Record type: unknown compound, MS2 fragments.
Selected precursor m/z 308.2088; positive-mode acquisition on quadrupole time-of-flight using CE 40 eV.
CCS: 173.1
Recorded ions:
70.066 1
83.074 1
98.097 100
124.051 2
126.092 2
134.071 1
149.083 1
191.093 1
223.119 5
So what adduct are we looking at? [M+H]+. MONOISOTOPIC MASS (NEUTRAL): 307.2008. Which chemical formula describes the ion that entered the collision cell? C15H26N5O2+. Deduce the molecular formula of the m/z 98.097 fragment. C6H12N+. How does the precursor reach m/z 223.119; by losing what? C5H11N. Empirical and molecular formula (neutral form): C15H25N5O2. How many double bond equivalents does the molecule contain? 6. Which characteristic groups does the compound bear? amide, methoxy, tertiary amine, pyrrolidine. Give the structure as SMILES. CCN(CC(=O)N1CC(OC)CC1c1nc(C)n[nH]1)C1CC1. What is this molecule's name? 2-[cyclopropyl(ethyl)amino]-1-[(2S,4R)-4-methoxy-2-(3-methyl-1H-1,2,4-triazol-5-yl)pyrrolidin-1-yl]ethan-1-one.
